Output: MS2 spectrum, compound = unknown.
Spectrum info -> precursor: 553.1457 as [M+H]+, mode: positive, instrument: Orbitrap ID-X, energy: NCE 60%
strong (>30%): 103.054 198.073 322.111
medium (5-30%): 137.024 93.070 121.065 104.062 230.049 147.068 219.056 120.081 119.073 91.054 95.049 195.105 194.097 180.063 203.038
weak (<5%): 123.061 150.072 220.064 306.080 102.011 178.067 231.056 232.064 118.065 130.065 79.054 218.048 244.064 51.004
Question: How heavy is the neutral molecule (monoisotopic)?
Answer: 552.1376
Question: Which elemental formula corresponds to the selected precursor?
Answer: C28H24ClF2N4O4+
Question: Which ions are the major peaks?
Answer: 198.073 C10H10F2NO+; 137.024 C7H5O3+; 103.054 C8H7+
Question: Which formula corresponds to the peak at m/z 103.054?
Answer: C8H7+
Question: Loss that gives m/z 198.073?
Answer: C18H14ClN3O3
Question: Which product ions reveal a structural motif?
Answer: 91.054 = benzyl/tropylium
Question: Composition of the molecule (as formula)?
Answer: C28H23ClF2N4O4
Question: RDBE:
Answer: 18
Question: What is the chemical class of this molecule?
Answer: Benzenoids > Benzene and substituted derivatives > Anilides
Question: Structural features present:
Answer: amide; phenol; benzene ring; pyrimidine; aryl chloride
Question: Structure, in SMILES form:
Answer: c1cc(CNC(=O)C(F)F)ccc1CN(C(=O)c1ccc(O)cc1O)c1ccc(-c2nc(Cl)ncc2C)cc1
